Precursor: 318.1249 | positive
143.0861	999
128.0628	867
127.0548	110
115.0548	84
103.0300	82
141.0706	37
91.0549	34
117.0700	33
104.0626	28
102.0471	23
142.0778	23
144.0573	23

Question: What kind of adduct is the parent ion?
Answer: [M+H]+
Question: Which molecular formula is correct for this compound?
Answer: C19H15N3O2
Question: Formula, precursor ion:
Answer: C19H16N3O2+
Question: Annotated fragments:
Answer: 143.0861 C11H11+, 141.0706 C11H9+, 128.0628 C10H8+, 127.0548 C10H7+, 117.0700 C9H9+, 115.0548 C9H7+, 103.0300 C6H3N2+, 91.0549 C7H7+
Question: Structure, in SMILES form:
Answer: CCc1ccc(-c2ccc(C(=O)Nc3ccc(C#N)cn3)o2)cc1
Question: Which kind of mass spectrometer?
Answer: Bruker timsTOF Pro 2
Question: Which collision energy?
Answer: 60 eV
